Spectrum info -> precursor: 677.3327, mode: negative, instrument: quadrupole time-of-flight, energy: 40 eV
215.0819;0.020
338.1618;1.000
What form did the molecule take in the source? [2M-H]-
State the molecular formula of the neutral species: C18H21N5O2
Fragment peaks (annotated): 338.1618 C18H20N5O2-
Sum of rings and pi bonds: 11
Proposed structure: Cc1n[nH]nc1C(=O)N(Cc1ccc(C(=O)NC2CC2)cc1)C1CC1
